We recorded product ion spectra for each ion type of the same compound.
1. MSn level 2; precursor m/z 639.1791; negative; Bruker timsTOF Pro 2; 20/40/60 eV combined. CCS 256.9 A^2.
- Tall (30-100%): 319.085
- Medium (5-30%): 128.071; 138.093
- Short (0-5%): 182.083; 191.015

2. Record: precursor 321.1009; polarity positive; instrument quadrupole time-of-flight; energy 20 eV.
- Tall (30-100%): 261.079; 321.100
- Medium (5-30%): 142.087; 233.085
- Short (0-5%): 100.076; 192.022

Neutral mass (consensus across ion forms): 320.0932 from 639.1791 as [2M-H]-; 320.0936 from 321.1009 as [M+H]+
Which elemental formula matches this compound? C16H17ClN2O3
Label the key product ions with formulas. from the [M+H]+ precursor, 261.079 C14H14ClN2O+, 233.085 C13H14ClN2+, 192.022 C10H7ClNO+, 142.087 C7H12NO2+
Canonical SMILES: O=C(O)CC1CCCN1Cc1cc(-c2ccc(Cl)cc2)no1
